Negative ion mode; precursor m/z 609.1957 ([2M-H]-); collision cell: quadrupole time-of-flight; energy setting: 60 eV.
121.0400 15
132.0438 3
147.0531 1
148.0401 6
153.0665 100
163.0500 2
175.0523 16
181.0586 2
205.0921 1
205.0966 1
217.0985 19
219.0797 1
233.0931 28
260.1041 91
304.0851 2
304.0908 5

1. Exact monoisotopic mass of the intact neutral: 305.1012
2. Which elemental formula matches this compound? C14H15N3O5
3. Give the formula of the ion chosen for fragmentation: C28H29N6O10-
4. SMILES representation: CC(C)N1C(=O)CC(NC(=O)c2ccc(C(=O)O)nc2)C1=O
